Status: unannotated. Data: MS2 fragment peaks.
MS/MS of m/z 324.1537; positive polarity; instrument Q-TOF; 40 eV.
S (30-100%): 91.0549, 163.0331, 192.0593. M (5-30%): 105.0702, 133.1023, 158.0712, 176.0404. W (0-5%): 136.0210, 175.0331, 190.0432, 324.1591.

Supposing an [M+H]+ ion, M works out to 324.1537 - 1.0073 = 323.1464 Da.
Mass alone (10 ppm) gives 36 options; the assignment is C19H21N3S, error +2.5 ppm, RDBE 11.
Reading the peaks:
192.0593 C9H10N3S+, loss of C10H12
176.0404 C9H8N2S+, loss of C10H14N
163.0331 C8H7N2S+, loss of C11H15N
133.1023 C10H13+, loss of C9H9N3S
105.0702 C8H9+, loss of C11H13N3S
Which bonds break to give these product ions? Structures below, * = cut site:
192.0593 *NCc1cnc(-c2cccnc2)s1
176.0404 *Cc1cnc(-c2cccnc2)s1
163.0331 *c1cnc(-c2cccnc2)s1
133.1023 *C(C)(CC)c1ccccc1
Taken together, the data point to c1(CNC(C)(CC)c2ccccc2)cnc(-c2cccnc2)s1 (C19H21N3S).
